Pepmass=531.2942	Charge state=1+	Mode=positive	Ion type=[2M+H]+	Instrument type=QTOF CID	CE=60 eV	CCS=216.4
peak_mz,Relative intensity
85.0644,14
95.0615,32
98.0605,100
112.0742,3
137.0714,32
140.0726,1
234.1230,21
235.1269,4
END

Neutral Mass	265.1426
Formula	C13H19N3O3
Fragments	234.1230 C12H16N3O2+, 137.0714 C7H9N2O+, 98.0605 C5H8NO+, 95.0615 C5H7N2+, 85.0644 C5H9O+
Smiles	COC1(c2noc(CC3CCCC(=O)N3)n2)CCC1
